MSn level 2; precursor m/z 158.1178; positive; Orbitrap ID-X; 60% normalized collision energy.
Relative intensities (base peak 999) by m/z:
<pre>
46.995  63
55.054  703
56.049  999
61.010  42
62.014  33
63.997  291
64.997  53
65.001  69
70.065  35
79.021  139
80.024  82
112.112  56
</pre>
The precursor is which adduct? [M+H]+. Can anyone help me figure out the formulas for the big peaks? 112.112 C7H14N+; 56.049 C3H6N+; 55.054 C4H7+. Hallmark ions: 70.065 = pyrrolinium (proline/pyrrolidine immonium). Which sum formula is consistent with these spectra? C8H15NO2. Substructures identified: carboxylic acid; tertiary amine; pyrrolidine. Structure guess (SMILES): C1CC(C)N(CC(=O)O)C1C.
